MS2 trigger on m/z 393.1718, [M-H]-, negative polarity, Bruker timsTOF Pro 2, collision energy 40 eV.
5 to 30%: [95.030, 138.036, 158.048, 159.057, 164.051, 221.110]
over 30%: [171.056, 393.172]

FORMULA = C22H23FN4O2
SMILES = O=C(c1ccc(F)cc1)N1CCCN(CCc2nc3ccccc3c(=O)[nH]2)CC1
NAME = 2-{2-[4-(4-fluorobenzoyl)-1,4-diazepan-1-yl]ethyl}-3,4-dihydroquinazolin-4-one
